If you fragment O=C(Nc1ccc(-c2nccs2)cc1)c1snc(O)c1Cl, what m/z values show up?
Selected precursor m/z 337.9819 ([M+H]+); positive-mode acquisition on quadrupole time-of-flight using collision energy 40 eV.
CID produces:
mz = { 337.982, 264.966, 203.028, 178.033, 176.041, 175.033, 161.942, 150.037, 149.030, 135.962, 118.936, 92.957 };
intensity = { 0.35, 0.05, 0.42, 0.41, 0.17, 0.08, 0.28, 0.06, 0.06, 1.00, 0.19, 0.05 };
label = ["C13H9ClN3O2S2+", "", "C10H7N2OS+", "", "C9H8N2S+", "C9H7N2S+", "C4HClNO2S+", "", "", "C3H3ClNOS+", "C3ClOS+", ""]
CCS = 177.4
